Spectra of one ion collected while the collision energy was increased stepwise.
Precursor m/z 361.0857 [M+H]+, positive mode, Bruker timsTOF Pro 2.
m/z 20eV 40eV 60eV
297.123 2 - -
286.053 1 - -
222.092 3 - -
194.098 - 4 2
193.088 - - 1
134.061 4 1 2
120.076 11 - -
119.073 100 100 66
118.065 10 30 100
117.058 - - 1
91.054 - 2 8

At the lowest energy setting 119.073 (C8H9N+) is the base peak; at the highest, 118.065 (C8H8N+) is.
Question: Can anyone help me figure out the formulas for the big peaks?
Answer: 119.073 C8H9N+; 118.065 C8H8N+
Question: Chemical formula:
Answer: C17H16N2O5S
Question: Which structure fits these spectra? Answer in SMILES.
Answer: NC(=O)COC(=O)c1cccc(S(=O)(=O)N2CCc3ccccc32)c1
